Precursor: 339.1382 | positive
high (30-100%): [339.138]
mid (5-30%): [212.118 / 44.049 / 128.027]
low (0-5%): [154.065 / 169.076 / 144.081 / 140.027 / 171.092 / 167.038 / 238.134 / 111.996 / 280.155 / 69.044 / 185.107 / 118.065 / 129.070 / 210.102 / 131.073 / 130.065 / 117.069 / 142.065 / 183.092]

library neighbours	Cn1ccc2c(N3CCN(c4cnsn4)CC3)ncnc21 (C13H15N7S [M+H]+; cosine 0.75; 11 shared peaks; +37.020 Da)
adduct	[M+H]+
candidate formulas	C17H18N6S (-1.3 ppm), C10H21F3N2O7 (+2.5 ppm), C19H18F4O (+4.6 ppm), C14H19FN6OS (-4.7 ppm); 32 CHNOPSFCl formulas within 5 ppm
formula	C17H18N6S
smiles	Cc1ccccc1-c1ccc(N2CCN(c3cnsn3)CC2)nn1
instrument	Orbitrap ID-X
collision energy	stepped or merged NCE 15/20/60
